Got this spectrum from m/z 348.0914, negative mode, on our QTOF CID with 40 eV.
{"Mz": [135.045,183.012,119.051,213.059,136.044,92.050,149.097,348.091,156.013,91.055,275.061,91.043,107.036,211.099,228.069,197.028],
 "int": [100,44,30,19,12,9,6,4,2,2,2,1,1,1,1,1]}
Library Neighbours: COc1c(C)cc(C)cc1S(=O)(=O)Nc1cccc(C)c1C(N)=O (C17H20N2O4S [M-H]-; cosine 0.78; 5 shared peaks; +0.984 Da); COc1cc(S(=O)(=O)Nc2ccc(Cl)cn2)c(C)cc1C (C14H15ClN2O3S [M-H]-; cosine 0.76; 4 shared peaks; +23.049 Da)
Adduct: [M-H]-
Candidate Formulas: C17H19NO5S (+0.8 ppm), C10H19N7O3S2 (-1.2 ppm), C13H18F2N3O4P (-4.6 ppm), C16H22Cl2FNO2 (-7.1 ppm); 84 CHNOPSFCl formulas within 10 ppm
Formula: C17H19NO5S
Fragments: 213.059 C10H13O3S-, 183.012 C8H7O3S-, 149.097 C10H13O-, 119.051 C8H7O-, 92.050 C6H6N-
Smiles: O=C(O)c1cccc(NS(=O)(=O)c2cc(C)c(C)cc2OCC)c1
Name: 3-(2-ethoxy-4,5-dimethylbenzenesulfonamido)benzoic acid
